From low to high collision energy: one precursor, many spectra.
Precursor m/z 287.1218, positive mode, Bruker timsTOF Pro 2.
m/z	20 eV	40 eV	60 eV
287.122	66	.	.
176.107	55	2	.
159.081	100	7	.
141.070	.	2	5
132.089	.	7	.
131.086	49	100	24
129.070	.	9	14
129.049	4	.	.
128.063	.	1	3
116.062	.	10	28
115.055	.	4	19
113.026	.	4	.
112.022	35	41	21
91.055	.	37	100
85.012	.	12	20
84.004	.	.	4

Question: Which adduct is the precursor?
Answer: [M+H-H2O]+
Question: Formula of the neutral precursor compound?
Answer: C16H20N2O2S
Question: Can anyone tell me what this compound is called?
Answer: 1-(2-cyclopentylethanesulfonyl)-2,3-dihydro-1H-indole-4-carbonitrile
Question: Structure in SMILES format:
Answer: N#Cc1cccc2c1CCN2S(=O)(=O)CCC1CCCC1
